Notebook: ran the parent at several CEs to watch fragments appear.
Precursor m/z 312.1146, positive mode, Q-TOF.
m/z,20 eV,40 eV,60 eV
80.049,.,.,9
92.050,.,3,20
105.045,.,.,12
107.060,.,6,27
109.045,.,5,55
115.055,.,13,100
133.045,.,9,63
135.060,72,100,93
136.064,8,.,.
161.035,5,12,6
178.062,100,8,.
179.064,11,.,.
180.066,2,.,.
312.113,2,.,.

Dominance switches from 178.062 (C8H8N3O2+) to 115.055 (C9H7+) across the collision energy range.
Which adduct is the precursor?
[M+H]+
Peak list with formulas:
178.062 C8H8N3O2+; 161.035 C8H5N2O2+; 135.060 C9H8F+; 133.045 C9H6F+; 115.055 C9H7+; 109.045 C7H6F+; 107.060 C6H7N2+; 105.045 C6H5N2+
Proposed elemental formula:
C17H14FN3O2
Structure, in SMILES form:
O=C(NC1CCc2ccc(F)cc21)c1ccc2[nH]c(=O)[nH]c2c1
